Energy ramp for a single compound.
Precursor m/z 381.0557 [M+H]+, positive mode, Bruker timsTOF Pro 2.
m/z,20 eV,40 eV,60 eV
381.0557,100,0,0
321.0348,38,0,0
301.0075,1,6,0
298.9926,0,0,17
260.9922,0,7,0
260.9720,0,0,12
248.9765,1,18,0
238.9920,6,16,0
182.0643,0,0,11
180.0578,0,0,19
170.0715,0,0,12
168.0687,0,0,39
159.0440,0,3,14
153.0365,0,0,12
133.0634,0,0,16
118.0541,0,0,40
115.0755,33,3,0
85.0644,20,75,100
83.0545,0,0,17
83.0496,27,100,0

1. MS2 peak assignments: 321.0348 C13H14BrN4O+; 248.9765 C9H6BrN4+; 238.9920 C8H8BrN4+; 115.0755 C6H11O2+; 83.0496 C5H7O+
2. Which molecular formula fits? C15H17BrN4O3
3. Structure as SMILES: COC(C(=O)Nc1cc(Br)ccc1-n1cncn1)C1CCOC1
4. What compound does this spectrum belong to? N-[5-bromo-2-(1H-1,2,4-triazol-1-yl)phenyl]-2-methoxy-2-(oxolan-3-yl)acetamide
